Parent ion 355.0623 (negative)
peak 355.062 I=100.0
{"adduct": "[M+Cl]-", "formula": "C16H17ClN2O3", "precursor_ion": "C16H17Cl2N2O3-", "instrument": "Orbitrap ID-X", "collision_energy": "stepped or merged NCE 15/20/60"}
